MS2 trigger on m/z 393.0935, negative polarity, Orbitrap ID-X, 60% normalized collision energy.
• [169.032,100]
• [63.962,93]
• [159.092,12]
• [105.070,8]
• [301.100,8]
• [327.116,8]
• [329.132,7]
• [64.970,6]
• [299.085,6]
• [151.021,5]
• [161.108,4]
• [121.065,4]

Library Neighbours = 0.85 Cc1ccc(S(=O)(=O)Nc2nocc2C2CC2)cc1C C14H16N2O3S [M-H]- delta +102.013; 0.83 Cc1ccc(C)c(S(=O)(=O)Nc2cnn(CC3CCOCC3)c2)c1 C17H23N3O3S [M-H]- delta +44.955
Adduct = [M-H]-
Neutral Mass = 394.1021
Formula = C18H22N2O4S2
Fragments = 329.132 C18H21N2O2S-; 327.116 C18H19N2O2S-; 301.100 C16H17N2O2S-; 169.032 C8H9O2S-; 159.092 C10H11N2-; 105.070 C8H9-; 64.970 HO2S-; 63.962 O2S-
Smiles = N1(c2ccc(NS(=O)(=O)c3cc(C)ccc3C)cc2)CCCCS1(=O)=O
